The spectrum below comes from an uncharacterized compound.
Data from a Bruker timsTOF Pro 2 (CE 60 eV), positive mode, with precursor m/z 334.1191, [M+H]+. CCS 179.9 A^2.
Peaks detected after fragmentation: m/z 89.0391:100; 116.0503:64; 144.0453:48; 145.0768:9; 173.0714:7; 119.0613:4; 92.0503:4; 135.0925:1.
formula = C19H15N3O3
groups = ester; benzene ring; pyridine; indole; pyrimidine
smiles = Cc1cccn2c(=O)cc(COC(=O)c3cc4ccccc4[nH]3)nc12
